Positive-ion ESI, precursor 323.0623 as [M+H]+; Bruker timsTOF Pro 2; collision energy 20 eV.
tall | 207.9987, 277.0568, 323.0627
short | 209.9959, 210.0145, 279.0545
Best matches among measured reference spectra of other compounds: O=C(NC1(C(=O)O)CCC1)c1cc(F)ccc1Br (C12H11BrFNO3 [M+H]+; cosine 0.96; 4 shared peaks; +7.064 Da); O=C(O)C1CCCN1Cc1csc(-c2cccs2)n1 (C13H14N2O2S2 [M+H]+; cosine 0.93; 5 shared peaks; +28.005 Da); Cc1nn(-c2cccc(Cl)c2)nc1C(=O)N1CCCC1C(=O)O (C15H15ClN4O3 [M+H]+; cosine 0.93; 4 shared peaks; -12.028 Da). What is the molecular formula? C15H15ClN2O2S. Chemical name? 1-{[2-(4-chlorophenyl)-1,3-thiazol-4-yl]methyl}pyrrolidine-2-carboxylic acid. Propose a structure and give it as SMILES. O=C(O)C1CCCN1Cc1csc(-c2ccc(Cl)cc2)n1.
